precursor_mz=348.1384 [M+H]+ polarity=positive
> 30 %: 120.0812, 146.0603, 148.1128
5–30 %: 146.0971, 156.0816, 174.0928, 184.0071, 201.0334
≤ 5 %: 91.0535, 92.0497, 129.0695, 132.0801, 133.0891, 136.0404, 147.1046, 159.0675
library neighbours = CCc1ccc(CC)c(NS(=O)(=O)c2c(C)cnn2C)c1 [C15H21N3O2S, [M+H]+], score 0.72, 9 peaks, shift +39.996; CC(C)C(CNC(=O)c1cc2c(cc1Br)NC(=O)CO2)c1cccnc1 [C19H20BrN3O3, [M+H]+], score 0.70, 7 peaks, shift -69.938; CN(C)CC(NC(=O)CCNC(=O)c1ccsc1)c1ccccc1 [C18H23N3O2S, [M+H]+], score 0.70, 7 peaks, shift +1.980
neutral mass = 347.1304
candidate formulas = C15H15F2N7O (+1.5 ppm), C17H21N3O3S (+2.2 ppm), C12H25ClF2N3O2P (-8.6 ppm); 72 CHNOPSFCl formulas within 10 ppm
formula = C17H21N3O3S
precursor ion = C17H22N3O3S+
fragments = 184.0071 C7H6NO3S+; 174.0928 C11H12NO+; 156.0816 C11H10N+; 148.1128 C10H14N+; 146.0971 C10H12N+; 146.0603 C9H8NO+; 129.0695 C10H9+; 120.0812 C8H10N+
groups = amide, sulfonamide, benzene ring
smiles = Cc1ccc2c(c1)N(C(=O)c1[nH]c(C)c(S(N)(=O)=O)c1C)CCC2
instrument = Bruker timsTOF Pro 2
collision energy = 40 eV
ccs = 181.9
